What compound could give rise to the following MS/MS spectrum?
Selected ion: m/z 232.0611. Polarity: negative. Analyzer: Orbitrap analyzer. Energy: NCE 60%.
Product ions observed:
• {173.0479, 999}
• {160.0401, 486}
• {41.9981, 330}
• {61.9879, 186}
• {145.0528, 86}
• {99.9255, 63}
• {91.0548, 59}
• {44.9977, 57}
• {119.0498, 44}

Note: [M-H]- assumed; M = 232.0611 + 1.0073 = 233.0684 Da.
Entry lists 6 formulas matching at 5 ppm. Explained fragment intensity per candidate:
C7H12ClN5O2 +1.8 ppm, 87%
C12H11NO4 -1.9 ppm, 97%
C6H12N5O3P +2.6 ppm, 95%
Fragment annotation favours C12H11NO4, with a -1.9 ppm error and RDBE of 8.
Assign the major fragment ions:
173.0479 C10H7NO2-, loss of C2H3O2
160.0401 C9H6NO2-, loss of C3H4O2
145.0528 C9H7NO-, loss of C3H3O3
119.0498 C8H7O-, loss of C4H3NO3
91.0548 C7H7-, loss of C5H3NO4
44.9977 CHO2-, loss of C11H9NO2
41.9981 CNO-, loss of C11H10O3; cyanate
Solution: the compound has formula C12H11NO4 and SMILES N1(C(C)C(=O)O)C(=O)c2ccc(C)cc2C1=O.
